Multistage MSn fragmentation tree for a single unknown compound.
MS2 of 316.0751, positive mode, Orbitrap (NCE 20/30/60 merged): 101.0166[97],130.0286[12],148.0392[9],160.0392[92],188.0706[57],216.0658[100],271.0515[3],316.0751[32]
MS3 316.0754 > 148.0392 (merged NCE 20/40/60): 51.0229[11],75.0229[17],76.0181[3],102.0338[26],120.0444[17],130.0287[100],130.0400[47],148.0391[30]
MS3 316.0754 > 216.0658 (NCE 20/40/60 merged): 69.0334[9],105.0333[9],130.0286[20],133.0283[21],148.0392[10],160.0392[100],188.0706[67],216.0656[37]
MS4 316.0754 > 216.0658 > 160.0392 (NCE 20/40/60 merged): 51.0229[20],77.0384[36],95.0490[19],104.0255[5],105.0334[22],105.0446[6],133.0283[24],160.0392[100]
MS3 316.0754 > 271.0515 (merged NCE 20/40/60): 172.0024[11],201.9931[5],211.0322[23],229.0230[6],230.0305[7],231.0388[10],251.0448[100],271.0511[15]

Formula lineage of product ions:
C15H14N3O3S+ -(C7H8N2OS)-> C8H6NO2+
C15H14N3O3S+ -(C3H4N2S)-> C12H10NO3+ -(C3H4O)-> C9H6NO2+
C15H14N3O3S+ -(CH3NO)-> C14H11N2O2S+
- What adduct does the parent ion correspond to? [M+H]+
- What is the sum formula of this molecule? C15H13N3O3S
- Proposed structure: O=C(CCCN1C(=O)c2ccccc2C1=O)Nc1nccs1
- What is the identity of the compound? 4-(1,3-dioxo-2,3-dihydro-1H-isoindol-2-yl)-N-(1,3-thiazol-2-yl)butanamide
